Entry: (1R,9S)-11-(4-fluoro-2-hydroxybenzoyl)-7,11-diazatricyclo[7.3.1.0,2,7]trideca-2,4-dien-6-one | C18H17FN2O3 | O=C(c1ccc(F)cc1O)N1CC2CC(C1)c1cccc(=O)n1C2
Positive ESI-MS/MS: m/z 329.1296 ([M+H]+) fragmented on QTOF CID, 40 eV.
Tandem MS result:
139.019(29.1) 148.076(37.7) 191.118(100.0)
